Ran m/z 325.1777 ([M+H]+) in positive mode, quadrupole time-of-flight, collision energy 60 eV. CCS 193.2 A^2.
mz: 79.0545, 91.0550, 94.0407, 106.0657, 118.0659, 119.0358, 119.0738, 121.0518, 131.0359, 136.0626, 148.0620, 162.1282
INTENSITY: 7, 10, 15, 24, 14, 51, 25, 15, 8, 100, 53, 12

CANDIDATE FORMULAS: C17H20N6O (+1.7 ppm), C16H24N2O5 (+5.9 ppm), C12H26FN4O3P (-6.9 ppm); 34 CHNOPSFCl formulas within 10 ppm
FORMULA: C17H20N6O
SMILES: CCCCc1ccc(NC(=O)Cn2cnc3c(N)ncnc32)cc1
